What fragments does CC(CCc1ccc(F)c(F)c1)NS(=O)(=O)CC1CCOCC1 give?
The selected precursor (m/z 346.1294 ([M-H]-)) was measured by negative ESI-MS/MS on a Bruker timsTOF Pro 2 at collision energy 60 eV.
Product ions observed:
ABUNDANT, over 30%: 63.963, 64.970, 78.972, 79.981, 113.021 | LESS ABUNDANT, 5 to 30%: 77.977, 93.015, 105.997, 139.035, 141.051, 167.068, 178.055
CCS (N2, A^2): 182.0
